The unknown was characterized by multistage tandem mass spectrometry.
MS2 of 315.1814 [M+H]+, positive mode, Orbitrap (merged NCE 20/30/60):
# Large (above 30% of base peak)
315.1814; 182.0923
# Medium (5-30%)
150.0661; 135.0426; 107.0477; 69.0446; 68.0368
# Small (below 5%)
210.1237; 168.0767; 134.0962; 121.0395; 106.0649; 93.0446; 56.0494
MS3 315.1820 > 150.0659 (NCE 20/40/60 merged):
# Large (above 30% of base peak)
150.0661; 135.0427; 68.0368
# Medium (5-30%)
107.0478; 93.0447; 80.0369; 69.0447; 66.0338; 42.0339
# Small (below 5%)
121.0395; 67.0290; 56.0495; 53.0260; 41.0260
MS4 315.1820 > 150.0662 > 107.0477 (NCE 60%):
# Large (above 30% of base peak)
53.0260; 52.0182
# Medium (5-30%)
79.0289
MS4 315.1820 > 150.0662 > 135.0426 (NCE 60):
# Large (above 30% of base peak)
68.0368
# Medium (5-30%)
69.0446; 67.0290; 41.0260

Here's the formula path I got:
C17H23N4O2+ -(C10H15NO)-> C7H8N3O+ -(C2H3O)-> C5H5N3+
C17H23N4O2+ -(C10H15NO)-> C7H8N3O+ -(CH3)-> C6H5N3O+
- Which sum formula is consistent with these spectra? C17H22N4O2
- What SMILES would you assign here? COCc1nc(OC)cc(N2CC(C)(C)C2c2cccnc2)n1
